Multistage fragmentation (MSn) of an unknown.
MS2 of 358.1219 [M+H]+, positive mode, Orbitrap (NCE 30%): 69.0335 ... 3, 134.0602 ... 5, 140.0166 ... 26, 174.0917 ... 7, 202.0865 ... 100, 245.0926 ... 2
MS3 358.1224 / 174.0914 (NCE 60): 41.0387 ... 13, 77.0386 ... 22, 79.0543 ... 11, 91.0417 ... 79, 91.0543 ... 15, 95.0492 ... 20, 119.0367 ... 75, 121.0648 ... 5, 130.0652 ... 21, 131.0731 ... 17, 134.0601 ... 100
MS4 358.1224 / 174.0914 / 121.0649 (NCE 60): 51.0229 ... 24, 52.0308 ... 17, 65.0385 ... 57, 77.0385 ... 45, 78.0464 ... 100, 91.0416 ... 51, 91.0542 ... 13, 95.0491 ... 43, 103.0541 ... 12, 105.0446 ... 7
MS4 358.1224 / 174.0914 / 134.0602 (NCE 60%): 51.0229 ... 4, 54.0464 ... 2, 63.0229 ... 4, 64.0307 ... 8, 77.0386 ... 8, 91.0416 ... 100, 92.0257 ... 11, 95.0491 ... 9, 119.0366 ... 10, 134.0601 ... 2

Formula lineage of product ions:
C18H20N3O3S+, minus C7H8N2O2S gives C11H12NO+, minus C3H3N gives C8H9O+
C18H20N3O3S+, minus C7H8N2O2S gives C11H12NO+, minus C3H4 gives C8H8NO+
{"formula": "C18H19N3O3S", "smiles": "c1(C)nc(C)c(C(=O)NCCc2coc(-c3ccc(OC)cc3)n2)s1"}
